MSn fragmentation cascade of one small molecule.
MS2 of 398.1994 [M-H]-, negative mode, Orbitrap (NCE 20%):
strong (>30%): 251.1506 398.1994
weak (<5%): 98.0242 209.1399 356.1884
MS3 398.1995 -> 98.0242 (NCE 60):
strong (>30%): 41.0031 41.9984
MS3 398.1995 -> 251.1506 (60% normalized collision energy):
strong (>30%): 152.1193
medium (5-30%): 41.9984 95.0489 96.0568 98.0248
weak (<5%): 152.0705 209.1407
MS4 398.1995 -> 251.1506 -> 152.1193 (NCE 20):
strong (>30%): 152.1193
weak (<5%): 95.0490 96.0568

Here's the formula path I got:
C21H25FN5O2- -(C17H21FN4)-> C4H4NO2-
C21H25FN5O2- -(C9H6FN)-> C12H19N4O2- -(C4H5NO2)-> C8H14N3-
Elemental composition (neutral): C21H26FN5O2. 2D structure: C(c1c[nH]c2cc(F)ccc12)C(NC(C)=O)C(=O)Nc1cc(CC(C)(C)C)[nH]n1.
